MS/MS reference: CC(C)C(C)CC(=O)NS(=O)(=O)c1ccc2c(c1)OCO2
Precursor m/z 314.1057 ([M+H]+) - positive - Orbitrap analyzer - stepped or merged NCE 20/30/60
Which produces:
#m/z | I % | annotation
65.0387 | 44 | C5H5+
79.0212 | 20 | 
95.0854 | 47 | C7H11+
121.0287 | 25 | C7H5O2+
137.0235 | 17 | 
139.0393 | 24 | 
146.0963 | 22 | 
184.9903 | 100 | C7H5O4S+
202.0170 | 44 | C7H8NO4S+
229.0973 | 70 | 
230.1006 | 13 | 
